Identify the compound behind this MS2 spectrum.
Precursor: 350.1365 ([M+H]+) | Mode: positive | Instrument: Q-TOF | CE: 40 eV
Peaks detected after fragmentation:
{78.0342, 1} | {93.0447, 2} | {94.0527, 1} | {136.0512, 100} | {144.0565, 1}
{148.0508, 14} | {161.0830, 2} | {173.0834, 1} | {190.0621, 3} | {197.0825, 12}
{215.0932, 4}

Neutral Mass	349.1287
Precursor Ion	C17H16N7O2+
Fragments	215.0932 C11H11N4O+, 197.0825 C11H9N4+, 148.0508 C7H6N3O+, 136.0512 C6H6N3O+
Formula	C17H15N7O2
Rdbe	14
Groups	amide, benzene ring, pyridine
Smiles	O=C(CCn1nc2ccccn2c1=O)Nc1ccc(-n2nccn2)cc1
Name	3-{3-oxo-2H,3H-[1,2,4]triazolo[4,3-a]pyridin-2-yl}-N-[4-(2H-1,2,3-triazol-2-yl)phenyl]propanamide
